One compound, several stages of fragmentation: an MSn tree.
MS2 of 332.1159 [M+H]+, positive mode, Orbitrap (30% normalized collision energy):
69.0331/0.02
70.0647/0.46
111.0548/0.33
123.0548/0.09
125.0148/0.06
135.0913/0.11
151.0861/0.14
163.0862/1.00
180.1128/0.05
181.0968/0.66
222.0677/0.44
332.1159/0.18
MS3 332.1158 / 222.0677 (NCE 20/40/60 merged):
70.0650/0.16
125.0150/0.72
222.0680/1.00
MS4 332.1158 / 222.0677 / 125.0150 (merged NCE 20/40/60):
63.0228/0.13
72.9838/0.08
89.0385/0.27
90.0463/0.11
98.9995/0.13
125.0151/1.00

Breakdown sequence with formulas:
C17H19ClN3O2+, minus C5H6N2O gives C12H13ClNO+, minus C5H7NO gives C7H6Cl+
formula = C17H18ClN3O2
smiles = Cc1ccc(=O)n(CC2CN(C(=O)Cc3ccc(Cl)cc3)C2)n1
